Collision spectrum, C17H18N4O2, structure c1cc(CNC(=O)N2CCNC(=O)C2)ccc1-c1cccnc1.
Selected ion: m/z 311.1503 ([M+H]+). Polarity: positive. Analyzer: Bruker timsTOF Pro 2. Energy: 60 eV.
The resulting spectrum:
W (up to 5%) at m/z 154.0648,115.0546,155.0720,141.0707.
M (5 to 30%) at m/z 211.0863.
S (over 30%) at m/z 169.0889,168.0807,167.0731.
